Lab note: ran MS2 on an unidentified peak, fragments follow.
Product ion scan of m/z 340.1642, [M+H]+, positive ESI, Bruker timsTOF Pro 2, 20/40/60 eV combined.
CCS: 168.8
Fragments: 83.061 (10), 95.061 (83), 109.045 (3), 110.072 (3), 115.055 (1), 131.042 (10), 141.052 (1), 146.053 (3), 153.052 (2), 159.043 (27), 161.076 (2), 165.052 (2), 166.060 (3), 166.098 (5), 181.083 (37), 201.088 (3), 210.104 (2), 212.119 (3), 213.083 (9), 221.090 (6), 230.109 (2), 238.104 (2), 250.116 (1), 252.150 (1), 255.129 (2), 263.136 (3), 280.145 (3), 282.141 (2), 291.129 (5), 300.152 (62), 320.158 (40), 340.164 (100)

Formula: C17H20F3N3O. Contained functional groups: amide, benzene ring, pyrazole, trifluoromethyl. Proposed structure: n1ccc(CNC(=O)C(CC)Cc2ccc(C(F)(F)F)cc2)n1C.
